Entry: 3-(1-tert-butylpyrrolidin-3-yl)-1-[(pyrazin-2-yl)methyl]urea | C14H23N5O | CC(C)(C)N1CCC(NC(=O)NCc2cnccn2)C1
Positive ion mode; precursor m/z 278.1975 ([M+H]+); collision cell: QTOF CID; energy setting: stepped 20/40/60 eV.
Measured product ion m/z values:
strong (>30%): 87.0932 113.0717 278.1986
medium (5-30%): 70.0654 93.0450 94.0402 110.0733 143.1551 169.1336 222.1356
weak (<5%): 66.0348 68.0485 107.0494 132.0800 149.0239 225.1629
CCS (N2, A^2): 165.7
